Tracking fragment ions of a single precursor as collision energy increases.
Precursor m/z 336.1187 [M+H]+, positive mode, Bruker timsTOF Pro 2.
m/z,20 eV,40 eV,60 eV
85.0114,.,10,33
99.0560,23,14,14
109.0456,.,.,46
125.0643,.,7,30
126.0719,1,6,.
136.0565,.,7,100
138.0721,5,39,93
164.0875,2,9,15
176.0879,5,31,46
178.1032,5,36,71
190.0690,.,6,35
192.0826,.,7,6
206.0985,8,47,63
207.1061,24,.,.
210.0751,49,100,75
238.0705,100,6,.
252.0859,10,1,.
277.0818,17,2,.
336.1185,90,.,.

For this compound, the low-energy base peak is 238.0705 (C12H13FNOS+) and the high-energy base peak is 136.0565 (C8H7FN+).
Which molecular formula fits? C16H18FN3O2S. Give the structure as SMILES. Cc1ccc(F)c(N2CCCC(SCc3noc(C)n3)C2=O)c1.
